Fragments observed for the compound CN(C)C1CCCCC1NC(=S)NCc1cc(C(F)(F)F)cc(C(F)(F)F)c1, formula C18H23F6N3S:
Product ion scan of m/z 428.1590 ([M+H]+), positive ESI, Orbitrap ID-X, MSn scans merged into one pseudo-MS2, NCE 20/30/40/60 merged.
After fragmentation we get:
42.034	8	C2H4N+
46.065	5	C2H8N+
53.039	3	C4H5+
55.054	3	C4H7+
56.049	17	C3H6N+
58.065	26	C3H8N+
68.049	4	C4H6N+
70.065	4	C4H8N+
71.990	7	C2H2NS+
79.054	17	C6H7+
81.070	34	C6H9+
82.065	7	C5H8N+
84.081	20	C5H10N+
98.096	37	C6H12N+
126.128	100	C8H16N+
143.154	60	C8H19N2+
185.111	49	C9H17N2S+
227.029	36	C9H5F6+
383.101	51	C16H17F6N2S+
428.159	34	C18H24F6N3S+
